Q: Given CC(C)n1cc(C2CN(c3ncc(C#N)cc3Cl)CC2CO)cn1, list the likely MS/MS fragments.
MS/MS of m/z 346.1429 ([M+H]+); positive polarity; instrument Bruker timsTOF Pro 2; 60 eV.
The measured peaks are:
166.0171	100
139.0057	13
136.9905	38
133.0755	6
130.0403	14
121.0761	12
107.0609	7
106.0658	8
103.0291	25
94.0652	13
92.0370	11
81.0449	31
80.0499	16
77.0388	13
69.0452	7
